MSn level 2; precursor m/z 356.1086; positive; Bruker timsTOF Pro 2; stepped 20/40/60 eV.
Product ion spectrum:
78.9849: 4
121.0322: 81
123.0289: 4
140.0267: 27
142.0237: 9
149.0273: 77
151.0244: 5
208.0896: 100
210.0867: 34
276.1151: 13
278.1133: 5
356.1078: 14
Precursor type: [M+H]+
Mass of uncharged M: 355.1009
Precursor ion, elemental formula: C17H23ClNO3S+
Assigned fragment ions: 276.1151 C16H19ClNO+, 208.0896 C12H15ClN+, 149.0273 C5H9O3S+, 140.0267 C7H7ClN+, 121.0322 C4H9O2S+, 78.9849 CH3O2S+
Propose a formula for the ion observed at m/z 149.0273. C5H9O3S+
How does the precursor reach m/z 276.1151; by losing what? CH4O2S
Give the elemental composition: C17H22ClNO3S
Anyone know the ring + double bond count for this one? 7
Structural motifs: amide, benzene ring, aryl chloride
Name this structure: 1-{7'-chloro-1',2'-dihydrospiro[cyclopentane-1,3'-indol]-1'-yl}-4-methanesulfonylbutan-1-one
Structure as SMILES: CS(=O)(=O)CCCC(=O)N1CC2(CCCC2)c2cccc(Cl)c21
